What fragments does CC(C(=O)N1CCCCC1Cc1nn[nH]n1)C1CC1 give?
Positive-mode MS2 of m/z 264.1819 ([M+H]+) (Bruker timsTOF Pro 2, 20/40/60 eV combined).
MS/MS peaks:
Mass,INTENSITY
264.1825,166
236.1760,35
219.1496,123
207.1623,61
206.1546,32
194.1042,29
192.1395,23
180.1387,69
178.1232,22
168.1250,1000
166.1120,34
166.0979,41
165.1156,60
140.1187,35
124.0763,132
98.0973,180
97.0651,137
84.0814,463
82.0657,47
69.0708,37
